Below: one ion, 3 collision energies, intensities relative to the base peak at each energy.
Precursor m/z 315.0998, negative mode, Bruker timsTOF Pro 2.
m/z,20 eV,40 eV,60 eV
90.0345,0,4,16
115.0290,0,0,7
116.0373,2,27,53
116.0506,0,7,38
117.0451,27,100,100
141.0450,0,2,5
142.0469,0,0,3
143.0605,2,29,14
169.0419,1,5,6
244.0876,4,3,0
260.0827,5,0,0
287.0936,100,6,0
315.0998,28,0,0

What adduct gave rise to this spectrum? [M-H]-
Formula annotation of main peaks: 143.0605 C9H7N2-, 90.0345 C6H4N-
Top-ranked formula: C17H12N6O
Canonical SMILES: O=C(Nc1cnc2ccccc2c1)c1cccc(-n2cnnn2)c1
